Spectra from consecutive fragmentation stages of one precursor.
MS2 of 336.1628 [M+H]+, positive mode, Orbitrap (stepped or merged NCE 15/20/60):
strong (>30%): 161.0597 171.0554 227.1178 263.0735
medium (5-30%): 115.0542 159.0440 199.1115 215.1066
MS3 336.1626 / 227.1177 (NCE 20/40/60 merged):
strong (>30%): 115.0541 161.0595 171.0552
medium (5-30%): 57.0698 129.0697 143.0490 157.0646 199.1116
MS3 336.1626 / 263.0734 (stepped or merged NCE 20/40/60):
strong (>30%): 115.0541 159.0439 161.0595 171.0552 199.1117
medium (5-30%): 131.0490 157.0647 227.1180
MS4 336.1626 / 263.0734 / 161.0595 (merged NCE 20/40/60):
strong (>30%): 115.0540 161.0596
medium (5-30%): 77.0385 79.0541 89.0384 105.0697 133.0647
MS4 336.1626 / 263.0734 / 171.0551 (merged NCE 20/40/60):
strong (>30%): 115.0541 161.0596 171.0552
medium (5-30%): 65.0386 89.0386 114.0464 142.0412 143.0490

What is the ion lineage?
C18H26NO3S+, minus C4H11N gives C14H15O3S+
Formula: C18H25NO3S
Smiles: CCCCOc1ccc2cc(S(=O)(=O)NCC(C)C)ccc2c1
